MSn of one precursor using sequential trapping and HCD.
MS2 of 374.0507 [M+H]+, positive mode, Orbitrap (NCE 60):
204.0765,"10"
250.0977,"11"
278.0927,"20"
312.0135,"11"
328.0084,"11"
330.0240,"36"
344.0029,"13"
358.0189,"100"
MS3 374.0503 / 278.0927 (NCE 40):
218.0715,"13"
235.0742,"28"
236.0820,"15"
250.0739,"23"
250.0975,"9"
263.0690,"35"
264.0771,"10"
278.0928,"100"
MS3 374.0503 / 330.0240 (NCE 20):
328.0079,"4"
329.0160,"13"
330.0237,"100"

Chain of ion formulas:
C17H17BrN3O2+, minus CH5Br gives C16H12N3O2+
C17H17BrN3O2+, minus C2H4O gives C15H13BrN3O+
Formula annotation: C17H16BrN3O2
What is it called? EBE-A22
SMILES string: COc1cc2ncnc(N(C)c3cccc(Br)c3)c2cc1OC
